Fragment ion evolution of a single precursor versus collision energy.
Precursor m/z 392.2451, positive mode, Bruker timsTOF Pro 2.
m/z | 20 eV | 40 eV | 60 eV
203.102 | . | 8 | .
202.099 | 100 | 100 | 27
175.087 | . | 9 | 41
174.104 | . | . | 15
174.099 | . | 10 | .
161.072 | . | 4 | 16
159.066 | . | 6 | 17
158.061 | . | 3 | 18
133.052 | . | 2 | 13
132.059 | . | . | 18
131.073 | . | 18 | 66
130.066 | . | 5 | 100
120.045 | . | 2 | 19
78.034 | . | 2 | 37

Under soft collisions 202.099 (C11H12N3O+) leads; under hard collisions 130.066 (C9H8N+) leads.
Adduct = [M+H]+
Fragments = 202.099 C11H12N3O+, 175.087 C10H11N2O+, 174.104 C10H12N3+, 161.072 C9H9N2O+, 131.073 C9H9N+, 130.066 C9H8N+, 78.034 C5H4N+
Formula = C23H29N5O
Name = 1-{[1,3-dimethyl-5-(pyridin-3-yloxy)-1H-pyrazol-4-yl]methyl}-4-(2,3-dimethylphenyl)piperazine
Smiles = Cc1cccc(N2CCN(Cc3c(C)nn(C)c3Oc3cccnc3)CC2)c1C
